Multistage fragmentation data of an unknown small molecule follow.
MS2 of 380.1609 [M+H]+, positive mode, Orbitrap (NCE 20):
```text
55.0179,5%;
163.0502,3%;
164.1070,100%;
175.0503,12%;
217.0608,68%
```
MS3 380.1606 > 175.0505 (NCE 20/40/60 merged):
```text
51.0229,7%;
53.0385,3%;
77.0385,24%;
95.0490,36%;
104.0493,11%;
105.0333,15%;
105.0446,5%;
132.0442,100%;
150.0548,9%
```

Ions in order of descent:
C21H22N3O4+ -(C12H15NO2)-> C9H7N2O2+
Give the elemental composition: C21H21N3O4
Predicted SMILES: COc1cccc(C2(NC(=O)CCn3c(=O)[nH]c(=O)c4ccccc43)CC2)c1
